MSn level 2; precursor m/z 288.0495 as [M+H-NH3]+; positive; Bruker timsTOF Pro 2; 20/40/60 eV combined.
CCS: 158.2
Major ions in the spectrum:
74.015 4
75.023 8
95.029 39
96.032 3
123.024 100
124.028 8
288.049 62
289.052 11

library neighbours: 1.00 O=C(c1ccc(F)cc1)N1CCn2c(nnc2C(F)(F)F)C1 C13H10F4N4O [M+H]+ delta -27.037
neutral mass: 304.0682
formula: C15H13FN2O2S
fragments: 123.024 C7H4FO+, 95.029 C6H4F+, 75.023 C6H3+
rdbe: 10
groups: amide, benzene ring, thiophene, aryl fluoride
smiles: NC(=O)c1c(NC(=O)c2ccccc2F)sc2c1CCC2
